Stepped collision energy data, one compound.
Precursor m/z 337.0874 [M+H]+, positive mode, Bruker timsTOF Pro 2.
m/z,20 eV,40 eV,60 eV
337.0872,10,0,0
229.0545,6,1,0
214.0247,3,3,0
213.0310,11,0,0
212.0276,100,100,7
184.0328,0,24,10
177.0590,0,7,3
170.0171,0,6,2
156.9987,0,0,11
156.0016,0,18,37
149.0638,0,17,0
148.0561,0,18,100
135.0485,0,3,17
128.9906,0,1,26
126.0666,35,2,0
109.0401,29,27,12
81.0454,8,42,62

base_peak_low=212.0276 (C10H8ClFNO+); base_peak_high=148.0561 (C9H7FN+)
{"fragments": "212.0276 C10H8ClFNO+; 184.0328 C9H8ClFN+; 156.0016 C7H4ClFN+; 149.0638 C9H8FN+; 148.0561 C9H7FN+; 135.0485 C8H6FN+; 128.9906 C6H3ClF+; 126.0666 C5H8N3O+", "formula": "C15H14ClFN4O2", "smiles": "O=C(Cc1ccn[nH]1)NC1CC(=O)N(c2ccc(Cl)c(F)c2)C1", "name": "N-[1-(4-chloro-3-fluorophenyl)-5-oxopyrrolidin-3-yl]-2-(1H-pyrazol-5-yl)acetamide"}
